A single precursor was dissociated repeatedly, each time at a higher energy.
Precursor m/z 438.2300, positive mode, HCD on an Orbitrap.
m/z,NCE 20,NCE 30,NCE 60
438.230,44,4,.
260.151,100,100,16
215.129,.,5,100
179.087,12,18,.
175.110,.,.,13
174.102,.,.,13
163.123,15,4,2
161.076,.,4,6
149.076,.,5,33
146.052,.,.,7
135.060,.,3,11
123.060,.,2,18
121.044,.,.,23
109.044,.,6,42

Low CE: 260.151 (C13H18N5O+) most intense. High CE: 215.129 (C12H15N4+) most intense.
1. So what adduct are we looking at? [M+H]+
2. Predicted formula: C24H28FN5O2
3. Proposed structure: Cc1cc(C)nc(-n2nc(C)c(CC(=O)NC3(c4ccc(F)cc4)CCOCC3)c2C)n1
